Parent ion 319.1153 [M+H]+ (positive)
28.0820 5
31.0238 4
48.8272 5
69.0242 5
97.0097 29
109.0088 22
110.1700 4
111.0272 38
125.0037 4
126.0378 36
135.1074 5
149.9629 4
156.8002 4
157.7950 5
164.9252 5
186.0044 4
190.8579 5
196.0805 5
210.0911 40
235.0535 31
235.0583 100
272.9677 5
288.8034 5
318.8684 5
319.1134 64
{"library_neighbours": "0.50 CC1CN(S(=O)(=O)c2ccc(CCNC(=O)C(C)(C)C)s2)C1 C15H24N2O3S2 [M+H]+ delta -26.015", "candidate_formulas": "C13H22N2O3S2 (+2.6 ppm), C18H19FO2S (-3.0 ppm), C11H19FN6S2 (-5.2 ppm); 60 CHNOPSFCl formulas within 10 ppm", "formula": "C13H22N2O3S2", "fragments": "235.0583 C8H15N2O2S2+, 126.0378 C6H8NS+, 111.0272 C6H7S+", "name": "N-{2-[5-(dimethylsulfamoyl)thiophen-2-yl]ethyl}-2,2-dimethylpropanamide", "smiles": "CN(C)S(=O)(=O)c1ccc(CCNC(=O)C(C)(C)C)s1", "instrument": "Bruker timsTOF Pro 2", "collision_energy": "20/40/60 eV combined", "ccs": "242.7"}
